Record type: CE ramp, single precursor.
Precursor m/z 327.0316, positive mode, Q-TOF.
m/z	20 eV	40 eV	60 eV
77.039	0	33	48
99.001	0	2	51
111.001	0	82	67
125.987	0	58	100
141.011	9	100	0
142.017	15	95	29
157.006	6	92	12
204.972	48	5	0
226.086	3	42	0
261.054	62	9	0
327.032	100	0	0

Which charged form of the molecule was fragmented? [M+H]+
Which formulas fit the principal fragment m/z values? 204.972 C7H6ClO3S+; 141.011 C7H6ClO+; 77.039 C6H5+
So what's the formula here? C12H11ClN4O3S
What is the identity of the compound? 3-chloro-N-(4-cyano-3-methyl-1H-pyrazol-5-yl)-4-methoxybenzene-1-sulfonamide
Predicted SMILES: COc1ccc(S(=O)(=O)Nc2[nH]nc(C)c2C#N)cc1Cl
